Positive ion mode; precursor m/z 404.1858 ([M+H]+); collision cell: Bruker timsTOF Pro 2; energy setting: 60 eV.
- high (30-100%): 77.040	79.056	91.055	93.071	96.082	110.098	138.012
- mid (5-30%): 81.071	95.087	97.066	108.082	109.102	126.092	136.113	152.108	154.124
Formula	C20H26ClN5O2
Smiles	CCC(C(=O)N1CCCC2(CCOCC2)C1)n1nnc(-c2ccc(Cl)cc2)n1
